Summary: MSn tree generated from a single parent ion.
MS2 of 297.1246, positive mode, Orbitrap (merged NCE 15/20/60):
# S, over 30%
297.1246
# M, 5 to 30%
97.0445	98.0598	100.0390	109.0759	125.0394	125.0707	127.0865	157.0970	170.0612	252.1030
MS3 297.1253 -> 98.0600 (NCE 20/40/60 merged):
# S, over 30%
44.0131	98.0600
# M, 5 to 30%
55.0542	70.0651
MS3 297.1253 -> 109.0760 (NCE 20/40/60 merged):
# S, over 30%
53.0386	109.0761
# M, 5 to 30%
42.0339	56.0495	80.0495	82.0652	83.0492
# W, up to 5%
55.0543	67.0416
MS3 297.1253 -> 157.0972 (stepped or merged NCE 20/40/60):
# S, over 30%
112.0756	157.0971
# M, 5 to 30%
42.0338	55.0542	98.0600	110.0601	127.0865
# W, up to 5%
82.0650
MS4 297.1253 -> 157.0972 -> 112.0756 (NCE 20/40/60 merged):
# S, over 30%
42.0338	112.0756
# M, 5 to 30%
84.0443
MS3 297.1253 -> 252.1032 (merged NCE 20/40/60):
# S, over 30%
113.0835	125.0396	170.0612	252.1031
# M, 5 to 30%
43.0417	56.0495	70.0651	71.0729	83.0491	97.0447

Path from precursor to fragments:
C14H18FN2O4+ -(C9H10FNO3)-> C5H8NO+
C14H18FN2O4+ -(C8H9FO4)-> C6H9N2+
C14H18FN2O4+ -(C7H5FO2)-> C7H13N2O2+ -(CH3NO)-> C6H10NO+
C14H18FN2O4+ -(CH3NO)-> C13H15FNO3+
Adduct: [M+H]+
Formula: C14H17FN2O4
Name: 1-[2-(2-fluorophenoxy)acetyl]-4-hydroxypiperidine-4-carboxamide
Smiles: NC(=O)C1(O)CCN(C(=O)COc2ccccc2F)CC1
